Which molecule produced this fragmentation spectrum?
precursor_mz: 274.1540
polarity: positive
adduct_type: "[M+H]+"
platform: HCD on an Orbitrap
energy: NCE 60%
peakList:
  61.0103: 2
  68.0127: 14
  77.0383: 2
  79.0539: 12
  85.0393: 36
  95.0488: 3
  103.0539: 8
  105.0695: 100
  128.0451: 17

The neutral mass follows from [M+H]+ as 274.1540 - 1.0073 = 273.1467 Da.
Entry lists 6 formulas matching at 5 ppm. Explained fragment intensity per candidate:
C10H20ClN7 -0.5 ppm, 59%
C8H16FN9O +2.0 ppm, 90%
C15H19N3O2 -3.7 ppm, 99%
The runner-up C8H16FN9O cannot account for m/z 128.0451, which C15H19N3O2 explains as C4H6N3O2+.
Fragment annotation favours C15H19N3O2, with a -3.7 ppm error and RDBE of 8.
Annotated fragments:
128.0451 C4H6N3O2+, loss of C11H14
105.0695 C8H9+, loss of C7H11N3O2
103.0539 C8H7+, loss of C7H13N3O2
85.0393 C3H5N2O+, loss of C12H15NO
79.0539 C6H7+, loss of C9H13N3O2
Cleaved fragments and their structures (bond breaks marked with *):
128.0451 *Nc1cc(=O)n(*)c(=O)[nH]1
105.0695 *C(C)c1ccccc1
103.0539 *C(C)c1ccccc1
79.0539 *c1ccccc1
Structure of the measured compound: Mavacamten, C15H19N3O2, CC(Nc1cc(=O)n(C(C)C)c(=O)[nH]1)c1ccccc1.
